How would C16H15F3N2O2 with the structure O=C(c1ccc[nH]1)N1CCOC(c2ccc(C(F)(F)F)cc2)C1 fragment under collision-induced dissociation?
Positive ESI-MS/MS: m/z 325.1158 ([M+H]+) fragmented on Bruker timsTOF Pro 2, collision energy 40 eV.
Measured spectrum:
Strong, over 30%: 94.030,214.085,232.095. Medium, 5 to 30%: 159.043,177.052,187.063,188.069,238.085.
CCS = 174.2
